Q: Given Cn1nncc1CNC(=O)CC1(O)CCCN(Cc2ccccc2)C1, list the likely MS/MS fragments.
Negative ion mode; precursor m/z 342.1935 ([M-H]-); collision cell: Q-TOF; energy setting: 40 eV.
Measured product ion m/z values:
**abundant, >30%** 82.041	153.078
**less abundant, 5-30%** 94.041	107.061	109.040	111.067
**low abundance, <5%** 83.063
CCS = 186.1
